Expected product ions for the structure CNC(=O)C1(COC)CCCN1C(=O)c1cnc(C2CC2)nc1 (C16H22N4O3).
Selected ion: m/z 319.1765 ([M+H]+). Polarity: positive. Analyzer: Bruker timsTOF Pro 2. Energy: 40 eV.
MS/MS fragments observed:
82.029	285
82.066	57
92.050	86
114.092	142
119.061	530
121.077	71
147.056	999
149.072	225
